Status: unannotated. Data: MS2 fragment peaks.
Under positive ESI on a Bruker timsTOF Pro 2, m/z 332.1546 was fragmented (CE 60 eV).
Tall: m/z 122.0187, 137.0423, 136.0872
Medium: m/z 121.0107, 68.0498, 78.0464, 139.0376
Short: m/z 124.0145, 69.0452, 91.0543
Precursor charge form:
[M+H]+
Which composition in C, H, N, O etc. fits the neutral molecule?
C16H21N5OS
Give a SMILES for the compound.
CSc1ccc(CNC(=O)NC2CCCn3nc(C)nc32)cc1
